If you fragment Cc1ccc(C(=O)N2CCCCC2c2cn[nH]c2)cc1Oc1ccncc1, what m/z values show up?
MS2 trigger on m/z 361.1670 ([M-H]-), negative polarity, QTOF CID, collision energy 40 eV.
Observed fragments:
94.0302 999 C5H4NO-
119.0618 36 C7H7N2-
133.0768 24 C8H9N2-
171.0566 22
176.0830 586 C9H10N3O-
184.0772 221 C12H10NO-
293.1414 204 C17H17N4O-
CCS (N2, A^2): 189.6
